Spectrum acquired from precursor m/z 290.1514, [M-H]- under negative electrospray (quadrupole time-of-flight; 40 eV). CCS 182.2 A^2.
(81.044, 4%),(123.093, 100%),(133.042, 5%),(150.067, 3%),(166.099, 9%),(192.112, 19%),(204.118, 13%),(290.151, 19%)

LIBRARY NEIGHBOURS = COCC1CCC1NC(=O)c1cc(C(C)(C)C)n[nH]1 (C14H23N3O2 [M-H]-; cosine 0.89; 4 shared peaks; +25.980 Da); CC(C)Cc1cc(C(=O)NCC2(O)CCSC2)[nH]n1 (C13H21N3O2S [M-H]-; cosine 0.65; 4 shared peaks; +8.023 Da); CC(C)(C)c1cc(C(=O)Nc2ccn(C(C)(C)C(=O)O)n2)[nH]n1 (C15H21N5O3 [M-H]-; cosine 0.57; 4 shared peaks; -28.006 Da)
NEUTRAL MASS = 291.1583
FORMULA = C15H21N3O3
FRAGMENTS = 166.099 C8H12N3O-, 150.067 C7H8N3O-, 133.042 C7H5N2O-, 123.093 C7H11N2-, 81.044 C4H5N2-
GROUPS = carboxylic acid; amide; pyrrolidine; pyrazole
SMILES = Cc1nn(C(C)C)cc1C(=O)N1C2CCC1C(C(=O)O)C2
